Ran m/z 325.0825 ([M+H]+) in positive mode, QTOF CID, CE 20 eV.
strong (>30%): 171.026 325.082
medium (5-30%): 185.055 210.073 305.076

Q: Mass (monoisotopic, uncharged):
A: 324.0744
Q: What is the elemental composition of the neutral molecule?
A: C15H14F2N2O2S
Q: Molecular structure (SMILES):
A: Cc1csc(N(C(=O)c2ccccc2OC(F)F)C2CC2)n1
